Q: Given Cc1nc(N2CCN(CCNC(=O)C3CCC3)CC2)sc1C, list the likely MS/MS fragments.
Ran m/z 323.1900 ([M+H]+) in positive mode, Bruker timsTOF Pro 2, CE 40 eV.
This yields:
```
98.060/0.58
126.092/1.00
129.049/0.02
155.064/0.19
181.080/0.07
195.083/0.02
198.107/0.12
224.122/0.03
```
CCS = 184.0
